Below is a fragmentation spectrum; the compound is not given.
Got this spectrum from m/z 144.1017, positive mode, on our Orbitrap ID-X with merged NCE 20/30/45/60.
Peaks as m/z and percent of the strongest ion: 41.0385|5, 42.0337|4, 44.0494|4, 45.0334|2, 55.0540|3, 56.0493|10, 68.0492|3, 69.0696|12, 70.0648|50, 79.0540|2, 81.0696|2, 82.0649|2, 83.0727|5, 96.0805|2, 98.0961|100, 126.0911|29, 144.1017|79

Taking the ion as [M+H]+, the neutral mass is 144.1017 - 1.0073 = 143.0944 Da.
The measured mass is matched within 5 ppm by C7H13NO2 alone (-1.4 ppm, RDBE 2).
Annotated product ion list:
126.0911 C7H12NO+, loss of water (H2O)
98.0961 C6H12N+, loss of formic acid (or H2O + CO) (CH2O2)
83.0727 C5H9N+, loss of C2H5O2
70.0648 C4H8N+, loss of C3H6O2 (methyl acetate or propionic acid)
69.0696 C5H9+, loss of C2H5NO2
56.0493 C3H6N+, loss of C4H8O2
41.0385 C3H5+, loss of C4H9NO2
Assign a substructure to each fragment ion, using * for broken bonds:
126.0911 *C(=O)C1(C)CCCNC1
98.0961 *C1(C)CCCNC1
83.0727 *C1(*)CCCNC1
70.0648 *CCCNC*
Conclusion: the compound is C1(C)(C(=O)O)CCCNC1, formula C7H13NO2.
